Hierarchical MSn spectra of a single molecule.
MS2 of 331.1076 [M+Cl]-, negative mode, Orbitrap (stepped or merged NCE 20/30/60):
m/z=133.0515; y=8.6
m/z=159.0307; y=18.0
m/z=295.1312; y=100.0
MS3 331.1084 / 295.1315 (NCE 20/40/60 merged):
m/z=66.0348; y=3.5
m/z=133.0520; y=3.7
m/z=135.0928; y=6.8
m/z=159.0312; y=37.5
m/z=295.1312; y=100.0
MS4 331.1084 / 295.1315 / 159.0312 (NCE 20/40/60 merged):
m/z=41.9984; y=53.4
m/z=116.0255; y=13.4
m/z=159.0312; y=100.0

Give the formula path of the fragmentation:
C15H16ClN6O-, minus ClH gives C15H15N6O-, minus C8H12N2 gives C7H3N4O-
Q: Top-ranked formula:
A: C15H16N6O
Q: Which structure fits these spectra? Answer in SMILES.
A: Cn1nc2c(c1C(=O)Nc1ccc3ncnn3c1)CCCC2
